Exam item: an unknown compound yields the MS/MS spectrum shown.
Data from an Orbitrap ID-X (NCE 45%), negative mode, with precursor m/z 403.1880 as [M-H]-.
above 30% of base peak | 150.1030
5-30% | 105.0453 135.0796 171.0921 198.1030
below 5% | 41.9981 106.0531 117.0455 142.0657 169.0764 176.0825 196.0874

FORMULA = C22H24N6O2
SMILES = Cn1nc2c(c1NC(=O)C(=O)N1CCc3c(cnn3-c3ccccc3)C1)CCCC2
